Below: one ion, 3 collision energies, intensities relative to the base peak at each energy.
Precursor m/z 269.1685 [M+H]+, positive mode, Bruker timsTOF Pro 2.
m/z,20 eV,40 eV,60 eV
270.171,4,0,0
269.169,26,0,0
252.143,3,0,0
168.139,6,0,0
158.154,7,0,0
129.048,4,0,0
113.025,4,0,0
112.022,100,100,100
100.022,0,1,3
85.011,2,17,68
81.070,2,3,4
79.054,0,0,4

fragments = 112.022 C5H6NS+
formula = C14H24N2OS
smiles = Cc1ncsc1CNC(CCO)C1CCCCC1
